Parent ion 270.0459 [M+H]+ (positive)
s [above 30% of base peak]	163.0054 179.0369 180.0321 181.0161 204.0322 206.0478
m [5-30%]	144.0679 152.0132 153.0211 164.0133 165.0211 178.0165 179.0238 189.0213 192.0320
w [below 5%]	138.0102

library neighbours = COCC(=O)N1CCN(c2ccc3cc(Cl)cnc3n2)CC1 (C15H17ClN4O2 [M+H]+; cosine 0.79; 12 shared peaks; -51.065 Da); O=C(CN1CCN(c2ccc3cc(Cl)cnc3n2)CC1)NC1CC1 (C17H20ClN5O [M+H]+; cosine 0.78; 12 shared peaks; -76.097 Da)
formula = C11H12ClN3OS
smiles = C[S+]([O-])CCNc1ccc2cc(Cl)cnc2n1
instrument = Orbitrap ID-X
collision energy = NCE 60%
